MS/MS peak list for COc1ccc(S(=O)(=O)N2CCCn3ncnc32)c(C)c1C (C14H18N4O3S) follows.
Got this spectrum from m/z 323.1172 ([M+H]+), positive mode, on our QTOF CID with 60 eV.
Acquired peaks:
**S (over 30%)** 123.067 [C5H7N4+]
**M (5 to 30%)** 77.039 [C6H5+] 79.055 82.040 [C3H4N3+] 91.055 [C7H7+] 96.056 [C4H6N3+] 97.064 103.055 [C8H7+] 105.071 [C8H9+] 109.051 [C4H5N4+] 121.065 [C8H9O+]
**W (up to 5%)** 70.040 [C2H4N3+] 84.056 [C3H6N3+] 105.034 115.054 [C9H7+] 120.057
